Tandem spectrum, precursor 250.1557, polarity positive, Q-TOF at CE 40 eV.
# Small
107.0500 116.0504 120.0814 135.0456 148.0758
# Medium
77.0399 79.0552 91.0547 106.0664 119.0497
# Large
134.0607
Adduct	[M+H]+
Formula	C13H19N3O2
Groups	amide, urea, benzene ring
Smiles	CC(C)NC(=O)N(C)Cc1cccc(C(N)=O)c1
